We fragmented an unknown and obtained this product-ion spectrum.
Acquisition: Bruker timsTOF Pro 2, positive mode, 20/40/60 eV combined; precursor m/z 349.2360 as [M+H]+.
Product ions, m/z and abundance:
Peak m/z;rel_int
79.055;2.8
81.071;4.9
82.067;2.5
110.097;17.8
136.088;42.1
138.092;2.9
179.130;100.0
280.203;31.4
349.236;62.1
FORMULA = C17H28N6O2
SMILES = CC(=O)NC1CCCN(C(=O)CN2CCC(Cn3cncn3)CC2)C1
